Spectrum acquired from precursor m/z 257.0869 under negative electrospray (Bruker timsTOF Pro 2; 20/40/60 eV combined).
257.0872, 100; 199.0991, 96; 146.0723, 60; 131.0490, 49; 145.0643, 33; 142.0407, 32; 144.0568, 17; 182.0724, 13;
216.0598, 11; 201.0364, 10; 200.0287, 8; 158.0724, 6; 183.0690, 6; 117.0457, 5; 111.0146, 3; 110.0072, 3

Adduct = [M-H]-
Formula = C13H14N4S
Fragments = 146.0723 C8H8N3-, 145.0643 C8H7N3-, 144.0568 C8H6N3-, 142.0407 C8H4N3-, 131.0490 C7H5N3-
Smiles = Cc1ncc(CN(C)c2nc3ccccc3[nH]2)s1
